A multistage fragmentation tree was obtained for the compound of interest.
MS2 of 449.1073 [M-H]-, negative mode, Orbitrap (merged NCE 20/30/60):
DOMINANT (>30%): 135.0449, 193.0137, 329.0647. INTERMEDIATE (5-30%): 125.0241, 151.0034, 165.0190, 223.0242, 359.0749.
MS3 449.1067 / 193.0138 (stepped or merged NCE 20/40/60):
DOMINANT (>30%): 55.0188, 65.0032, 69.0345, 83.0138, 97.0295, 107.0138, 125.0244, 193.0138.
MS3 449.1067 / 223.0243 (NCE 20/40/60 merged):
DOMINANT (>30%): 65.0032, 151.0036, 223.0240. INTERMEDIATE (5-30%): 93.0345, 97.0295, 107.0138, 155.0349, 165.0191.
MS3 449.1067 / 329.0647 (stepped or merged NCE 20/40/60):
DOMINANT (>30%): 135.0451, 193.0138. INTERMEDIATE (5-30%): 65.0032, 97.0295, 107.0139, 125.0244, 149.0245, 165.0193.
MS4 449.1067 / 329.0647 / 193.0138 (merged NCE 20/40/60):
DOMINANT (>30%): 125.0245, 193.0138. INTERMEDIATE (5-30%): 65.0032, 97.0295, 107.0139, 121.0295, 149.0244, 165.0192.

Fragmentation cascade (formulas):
C21H21O11-, minus C12H16O6 gives C9H5O5-
C21H21O11-, minus C11H14O5 gives C10H7O6-
C21H21O11-, minus C4H8O4 gives C17H13O7-, minus C8H8O2 gives C9H5O5-
formula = C21H22O11
class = Flavonoid glycosides
name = 2-(3,4-dihydroxyphenyl)-5,7-dihydroxy-6-[3,4,5-trihydroxy-6-(hydroxymethyl)oxan-2-yl]-2,3-dihydrochromen-4-one
smiles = O=C1CC(c2ccc(O)c(O)c2)Oc2cc(O)c(C3OC(CO)C(O)C(O)C3O)c(O)c21
reported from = Aspalathus linearis
